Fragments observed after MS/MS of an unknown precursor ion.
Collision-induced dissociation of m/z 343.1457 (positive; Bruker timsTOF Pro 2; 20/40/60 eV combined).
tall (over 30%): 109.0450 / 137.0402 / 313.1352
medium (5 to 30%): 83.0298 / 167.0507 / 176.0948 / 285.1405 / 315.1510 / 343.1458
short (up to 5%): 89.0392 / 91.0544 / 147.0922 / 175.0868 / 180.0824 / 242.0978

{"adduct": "[M+H]+", "fragments": "313.1352 C18H18FN2O2+; 137.0402 C8H6FO+; 109.0450 C7H6F+", "neutral_losses": "CH2O (formaldehyde) to 313.1352", "formula": "C19H19FN2O3", "rdbe": "11", "smiles": "O=C1NCCN(Cc2cc(F)cc3c2OCOC3)C1c1ccccc1"}
